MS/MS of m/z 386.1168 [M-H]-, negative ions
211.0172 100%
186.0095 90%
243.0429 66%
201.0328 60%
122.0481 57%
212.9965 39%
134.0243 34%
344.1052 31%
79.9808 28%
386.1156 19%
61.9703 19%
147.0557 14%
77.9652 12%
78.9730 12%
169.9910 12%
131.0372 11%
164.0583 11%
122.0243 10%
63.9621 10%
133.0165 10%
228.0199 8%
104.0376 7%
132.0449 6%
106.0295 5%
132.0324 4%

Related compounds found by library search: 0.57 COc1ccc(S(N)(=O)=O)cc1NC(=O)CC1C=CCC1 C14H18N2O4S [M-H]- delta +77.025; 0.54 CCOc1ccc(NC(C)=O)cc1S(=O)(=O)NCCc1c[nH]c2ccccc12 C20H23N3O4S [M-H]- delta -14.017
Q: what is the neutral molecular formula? C19H21N3O4S
Fragmentation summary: 243.0429 C9H11N2O4S-, 211.0172 C8H7N2O3S-, 201.0328 C7H9N2O3S-
SMILES: COc1ccc(S(=O)(=O)NCCc2c[nH]c3ccccc23)cc1NC(C)=O
Instrument: Orbitrap ID-X, MSn scans merged into one pseudo-MS2
Which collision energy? merged NCE 20/30/40/60
